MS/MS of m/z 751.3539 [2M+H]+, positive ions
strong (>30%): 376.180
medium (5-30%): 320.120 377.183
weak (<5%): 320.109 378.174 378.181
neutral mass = 375.1729
formula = C18H25N5O2S
instrument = Bruker timsTOF Pro 2
collision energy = 40 eV
ccs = 278.4
